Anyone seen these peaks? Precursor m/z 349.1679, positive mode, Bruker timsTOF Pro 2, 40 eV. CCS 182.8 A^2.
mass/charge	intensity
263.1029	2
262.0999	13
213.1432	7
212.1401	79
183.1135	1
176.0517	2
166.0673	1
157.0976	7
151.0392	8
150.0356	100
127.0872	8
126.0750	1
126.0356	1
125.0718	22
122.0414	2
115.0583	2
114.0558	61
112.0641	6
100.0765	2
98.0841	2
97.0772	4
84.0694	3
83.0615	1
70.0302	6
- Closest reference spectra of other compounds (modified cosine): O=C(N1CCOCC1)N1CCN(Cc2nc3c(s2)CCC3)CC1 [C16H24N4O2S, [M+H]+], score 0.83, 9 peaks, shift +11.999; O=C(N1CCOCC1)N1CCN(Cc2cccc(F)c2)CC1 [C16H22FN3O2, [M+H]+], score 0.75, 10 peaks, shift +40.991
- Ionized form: [M+H]+
- Possible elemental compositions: C14H28ClF3N2S (-2.2 ppm), C17H21FN4O3 (+2.5 ppm), C12H22ClFN8O (+4.9 ppm), C11H26ClFN4O5 (+8.8 ppm); 58 CHNOPSFCl formulas within 10 ppm
- From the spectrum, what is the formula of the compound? C17H21FN4O3
- Anyone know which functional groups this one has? tertiary amine, urea, benzene ring, piperazine, morpholine, aryl fluoride
- Please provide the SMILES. O=C(N1CCOCC1)N1CCN(Cc2nc3ccc(F)cc3o2)CC1
